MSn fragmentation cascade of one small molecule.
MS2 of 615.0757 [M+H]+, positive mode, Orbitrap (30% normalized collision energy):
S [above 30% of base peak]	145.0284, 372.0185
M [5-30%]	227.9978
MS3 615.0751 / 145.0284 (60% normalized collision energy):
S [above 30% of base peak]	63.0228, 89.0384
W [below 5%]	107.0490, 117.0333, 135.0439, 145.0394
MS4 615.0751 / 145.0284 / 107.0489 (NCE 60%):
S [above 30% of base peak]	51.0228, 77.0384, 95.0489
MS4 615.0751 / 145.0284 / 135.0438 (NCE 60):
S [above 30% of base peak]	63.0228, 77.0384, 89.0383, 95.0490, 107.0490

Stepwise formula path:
C29H25Cl2N2O7S+, minus C20H20Cl2N2O5S gives C9H5O2+
- Elemental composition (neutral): C29H24Cl2N2O7S
- Class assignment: Organic acids and derivatives > Carboxylic acids and derivatives > Amino acids, peptides, and analogues
- Putative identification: Lifitegrast
- Annotation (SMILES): CS(=O)(=O)c1cccc(CC(NC(=O)c2c(Cl)cc3c(c2Cl)CCN(C(=O)c2ccc4ccoc4c2)C3)C(=O)O)c1
